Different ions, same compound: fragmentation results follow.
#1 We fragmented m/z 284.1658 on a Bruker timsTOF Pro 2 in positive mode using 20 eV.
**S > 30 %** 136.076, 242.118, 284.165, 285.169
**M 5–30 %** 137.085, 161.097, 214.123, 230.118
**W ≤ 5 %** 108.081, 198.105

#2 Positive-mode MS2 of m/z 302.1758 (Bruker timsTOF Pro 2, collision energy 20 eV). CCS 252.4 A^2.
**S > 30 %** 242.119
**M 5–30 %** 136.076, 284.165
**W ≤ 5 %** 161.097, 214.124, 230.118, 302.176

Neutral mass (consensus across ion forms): 301.1691 from 284.1658 as [M+H-H2O]+, 301.1685 from 302.1758 as [M+H]+
1. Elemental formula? C18H23NO3
2. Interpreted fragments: from the [M+H]+ precursor, 284.165 C18H22NO2+; 242.119 C15H16NO2+; 214.124 C14H16NO+; 161.097 C11H13O+; 136.076 C8H10NO+
3. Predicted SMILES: CC(O)CCc1ccc(OCc2noc3c2CCCC3)cc1
